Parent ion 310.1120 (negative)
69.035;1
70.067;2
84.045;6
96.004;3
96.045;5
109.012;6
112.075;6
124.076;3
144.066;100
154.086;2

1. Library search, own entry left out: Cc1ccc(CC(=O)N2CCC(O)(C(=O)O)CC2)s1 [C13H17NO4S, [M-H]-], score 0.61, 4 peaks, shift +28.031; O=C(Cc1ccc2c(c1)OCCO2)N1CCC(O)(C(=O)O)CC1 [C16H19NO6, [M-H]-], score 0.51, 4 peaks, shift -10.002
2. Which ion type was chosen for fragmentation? [M-H]-
3. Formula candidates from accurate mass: C15H21NO4S (+0.5 ppm), C10H19ClF5N3 (+1.6 ppm), C8H18F5N5S (-3.3 ppm); 35 CHNOPSFCl formulas within 10 ppm
4. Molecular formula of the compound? C15H21NO4S
5. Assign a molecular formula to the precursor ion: C15H20NO4S-
6. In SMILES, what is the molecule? Cc1ccc(CCCC(=O)NC2(C(=O)O)CCOCC2)s1
7. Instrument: Bruker timsTOF Pro 2
8. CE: 60 eV
9. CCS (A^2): 180.0
